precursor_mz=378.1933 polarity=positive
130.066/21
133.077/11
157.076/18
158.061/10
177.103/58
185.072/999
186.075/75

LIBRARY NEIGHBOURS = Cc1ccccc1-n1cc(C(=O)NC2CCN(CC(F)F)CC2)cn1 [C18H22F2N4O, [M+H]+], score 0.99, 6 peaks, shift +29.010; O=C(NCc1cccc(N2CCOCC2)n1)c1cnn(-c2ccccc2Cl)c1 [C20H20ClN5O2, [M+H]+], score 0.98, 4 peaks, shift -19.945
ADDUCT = [M+H]+
NEUTRAL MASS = 377.1852
FORMULA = C21H23N5O2
FRAGMENTS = 185.072 C11H9N2O+, 177.103 C10H13N2O+
RDBE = 13
SMILES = Cc1ccccc1-n1cc(C(=O)NCc2cccc(N3CCOCC3)n2)cn1
INSTRUMENT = Bruker timsTOF Pro 2
COLLISION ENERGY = 40 eV
CCS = 198.1
